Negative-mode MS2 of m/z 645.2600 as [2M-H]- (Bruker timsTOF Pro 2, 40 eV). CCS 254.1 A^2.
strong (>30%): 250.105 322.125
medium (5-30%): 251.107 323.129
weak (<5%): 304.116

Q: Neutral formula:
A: C17H19F2NO3
Q: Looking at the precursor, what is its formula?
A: C34H37F4N2O6-
Q: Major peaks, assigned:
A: 322.125 C17H18F2NO3-; 250.105 C14H14F2NO-
Q: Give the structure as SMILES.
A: O=C(O)CCN(Cc1ccc(F)c(F)c1)C(=O)C1CC1C1CC1
